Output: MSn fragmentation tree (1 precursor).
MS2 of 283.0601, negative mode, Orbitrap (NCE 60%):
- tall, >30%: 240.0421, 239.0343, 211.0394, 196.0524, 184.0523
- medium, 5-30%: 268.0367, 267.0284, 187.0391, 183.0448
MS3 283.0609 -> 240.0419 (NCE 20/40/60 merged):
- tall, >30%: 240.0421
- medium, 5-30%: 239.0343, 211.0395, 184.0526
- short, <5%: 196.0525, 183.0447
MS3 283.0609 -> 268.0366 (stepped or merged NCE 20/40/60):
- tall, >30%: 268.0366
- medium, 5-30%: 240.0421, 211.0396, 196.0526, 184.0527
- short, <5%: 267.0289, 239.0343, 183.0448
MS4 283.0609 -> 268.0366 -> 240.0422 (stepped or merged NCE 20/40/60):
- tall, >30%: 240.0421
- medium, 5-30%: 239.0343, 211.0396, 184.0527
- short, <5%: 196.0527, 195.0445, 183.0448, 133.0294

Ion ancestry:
C16H11O5- -(C2H3O)-> C14H8O4-
C16H11O5- -(CH3)-> C15H8O5- -(CO)-> C14H8O4-
1. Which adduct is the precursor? [M-H]-
2. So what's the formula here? C16H12O5
3. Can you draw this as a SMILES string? COc1cc2c(=O)c(-c3ccc(O)cc3)coc2cc1O
4. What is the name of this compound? Glycitein
5. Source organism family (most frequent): Fabaceae
